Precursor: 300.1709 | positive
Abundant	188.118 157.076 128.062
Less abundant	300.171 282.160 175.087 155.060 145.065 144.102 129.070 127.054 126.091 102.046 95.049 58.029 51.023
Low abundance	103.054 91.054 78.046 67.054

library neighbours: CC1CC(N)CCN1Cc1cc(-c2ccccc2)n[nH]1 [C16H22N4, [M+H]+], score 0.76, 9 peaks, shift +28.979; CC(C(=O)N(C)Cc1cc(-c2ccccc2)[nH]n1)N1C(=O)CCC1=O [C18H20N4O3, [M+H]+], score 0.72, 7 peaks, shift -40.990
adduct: [M+H]+
neutral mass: 299.1634
formula: C17H21N3O2
fragments: 282.160 C17H20N3O+, 188.118 C11H14N3+, 157.076 C10H9N2+, 95.049 C6H7O+, 58.029 C2H4NO+
smiles: N(C)(Cc1cc(-c2ccccc2)n[nH]1)C(=O)C1(O)CCCC1
instrument: Orbitrap ID-X, MSn scans merged into one pseudo-MS2
collision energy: NCE 15/20/30/40/60 merged
